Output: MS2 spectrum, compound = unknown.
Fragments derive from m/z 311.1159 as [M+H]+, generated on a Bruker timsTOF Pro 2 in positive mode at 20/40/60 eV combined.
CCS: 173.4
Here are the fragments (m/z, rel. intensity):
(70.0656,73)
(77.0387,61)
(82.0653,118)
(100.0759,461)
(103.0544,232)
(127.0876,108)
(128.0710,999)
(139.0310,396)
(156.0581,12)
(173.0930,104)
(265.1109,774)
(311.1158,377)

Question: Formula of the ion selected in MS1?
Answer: C15H20ClN2O3+
Question: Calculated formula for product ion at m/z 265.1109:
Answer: C14H18ClN2O+
Question: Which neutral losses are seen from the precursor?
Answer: CH2O2 (formic acid (or H2O + CO)) to 265.1109
Question: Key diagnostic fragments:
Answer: 77.0387 = phenyl; 70.0656 = pyrrolinium (proline/pyrrolidine immonium)
Question: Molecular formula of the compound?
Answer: C15H19ClN2O3
Question: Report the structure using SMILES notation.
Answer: CC(NC(=O)CN1CCCC1C(=O)O)c1ccccc1Cl
